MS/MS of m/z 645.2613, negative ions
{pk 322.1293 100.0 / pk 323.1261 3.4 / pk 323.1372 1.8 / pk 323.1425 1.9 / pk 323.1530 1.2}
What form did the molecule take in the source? [2M-H]-
Formula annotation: C14H20F3NO4
MS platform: Bruker timsTOF Pro 2
Collision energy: 20 eV
CCS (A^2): 238.4
